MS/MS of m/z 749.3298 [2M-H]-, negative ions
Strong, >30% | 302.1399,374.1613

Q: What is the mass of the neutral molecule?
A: 375.1682
Q: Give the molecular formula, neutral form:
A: C20H25NO6
Q: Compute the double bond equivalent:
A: 9
Q: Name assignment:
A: 3-{1-[2-(2,3-dihydro-1,4-benzodioxin-6-yl)cyclopropyl]-N-(oxan-4-yl)formamido}propanoic acid
Q: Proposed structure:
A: O=C(O)CCN(C(=O)C1CC1c1ccc2c(c1)OCCO2)C1CCOCC1
Q: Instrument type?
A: Bruker timsTOF Pro 2
Q: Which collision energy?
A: 20/40/60 eV combined
Q: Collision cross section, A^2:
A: 269.2
